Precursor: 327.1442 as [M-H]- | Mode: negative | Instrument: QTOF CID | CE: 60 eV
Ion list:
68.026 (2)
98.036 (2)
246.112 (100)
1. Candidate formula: C15H19F3N4O
2. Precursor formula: C15H18F3N4O-
3. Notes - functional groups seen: amide, trifluoromethyl
4. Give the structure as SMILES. O=C(NCc1nnc[nH]1)C12CC3CC(C1)CC(C(F)(F)F)(C3)C2
